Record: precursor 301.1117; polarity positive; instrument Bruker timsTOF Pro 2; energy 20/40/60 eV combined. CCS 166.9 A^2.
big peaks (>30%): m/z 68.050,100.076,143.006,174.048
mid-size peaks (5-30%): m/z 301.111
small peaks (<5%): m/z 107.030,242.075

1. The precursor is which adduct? [M+H]+
2. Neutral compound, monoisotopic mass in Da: 300.1041
3. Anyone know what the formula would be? C14H18ClFN2O2
4. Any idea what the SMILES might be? COC1CNC(C(=O)N(C)Cc2ccc(F)cc2Cl)C1
